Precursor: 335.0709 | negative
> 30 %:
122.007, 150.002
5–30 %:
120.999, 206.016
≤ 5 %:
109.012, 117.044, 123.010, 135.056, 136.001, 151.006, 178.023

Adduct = [M-H]-
Neutral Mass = 336.0780
Candidate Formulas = C15H16N2O5S (+0.5 ppm), C8H13F5N6OS (-3.0 ppm), C13H21O6PS (-4.4 ppm), C17H14F2O5 (-8.2 ppm), C15H17ClN4OS (-8.9 ppm); 103 CHNOPSFCl formulas within 10 ppm
Formula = C15H16N2O5S
Precursor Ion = C15H15N2O5S-
Fragments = 206.016 C9H6N2O2S-, 150.002 C7H4NOS-, 122.007 C6H4NS-, 120.999 C6H3NS-
Groups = carboxylic acid; amide; thiophene
Smiles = O=C(O)CN(C(=O)c1ncoc1-c1cccs1)C1CCOCC1
Instrument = Bruker timsTOF Pro 2
Collision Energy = 40 eV
Ccs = 188.2
